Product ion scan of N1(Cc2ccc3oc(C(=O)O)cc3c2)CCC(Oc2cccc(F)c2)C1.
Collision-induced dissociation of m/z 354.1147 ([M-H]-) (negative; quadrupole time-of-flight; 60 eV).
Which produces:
BIG PEAKS | 111.0253 [C6H4FO-]	130.0429 [C9H6O-]
MID-SIZE PEAKS | 91.0186 [C6H3O-]	101.0393 [C8H5-]
Ion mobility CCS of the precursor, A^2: 200.3
